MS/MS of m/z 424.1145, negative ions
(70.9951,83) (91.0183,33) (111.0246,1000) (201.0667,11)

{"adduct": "[M-H]-", "neutral_mass": "425.1209", "formula": "C22H20FN3O3S", "fragments": "111.0246 C6H4FO-, 91.0183 C6H3O-", "groups": "amide, lactam, benzene ring, thiazole, aryl fluoride", "smiles": "c1(N2CCCC2=O)ccccc1NC(=O)c1sc(COc2ccc(F)cc2)nc1C", "instrument": "Bruker timsTOF Pro 2", "collision_energy": "60 eV", "ccs": "215.9"}
